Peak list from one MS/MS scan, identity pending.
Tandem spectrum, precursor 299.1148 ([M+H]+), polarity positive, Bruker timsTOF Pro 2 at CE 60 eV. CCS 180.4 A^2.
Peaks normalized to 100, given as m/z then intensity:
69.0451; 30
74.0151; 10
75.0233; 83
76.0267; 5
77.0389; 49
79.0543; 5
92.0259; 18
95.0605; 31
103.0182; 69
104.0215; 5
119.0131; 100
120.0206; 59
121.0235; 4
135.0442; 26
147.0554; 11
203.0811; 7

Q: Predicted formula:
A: C15H14N4O3
Q: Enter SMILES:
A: COC(=O)c1ccc(-c2noc(C(C)n3ccnc3)n2)cc1
